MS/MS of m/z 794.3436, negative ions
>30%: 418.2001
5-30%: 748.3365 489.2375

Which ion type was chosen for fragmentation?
[M+HCOO]-
What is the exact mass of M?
749.3458
Identify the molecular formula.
C39H51N5O8S
Deduced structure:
O=C(CCCCC1SCC2NC(=O)NC21)NCCOCCOCCOCCOCCC(=O)NCCC(=O)N1Cc2ccccc2C#Cc2ccccc21
State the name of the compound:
DBCO-PEG4-Biotin
Instrument:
Orbitrap ID-X
Collision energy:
NCE 15%
